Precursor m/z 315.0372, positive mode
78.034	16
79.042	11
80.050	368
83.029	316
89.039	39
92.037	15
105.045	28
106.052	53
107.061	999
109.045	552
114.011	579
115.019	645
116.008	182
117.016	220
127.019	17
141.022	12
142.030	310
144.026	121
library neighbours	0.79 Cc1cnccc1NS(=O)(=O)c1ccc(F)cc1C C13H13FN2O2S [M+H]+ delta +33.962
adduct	[M+H]+
formula	C13H12ClFN2O2S
fragments	114.011 C5H5ClN+, 109.045 C7H6F+, 107.061 C6H7N2+
diagnostic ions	109.045 = fluorobenzyl
smiles	Cc1cc(S(=O)(=O)Nc2ccnc(C)c2Cl)ccc1F
instrument	Bruker timsTOF Pro 2
collision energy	60 eV
ccs	169.0
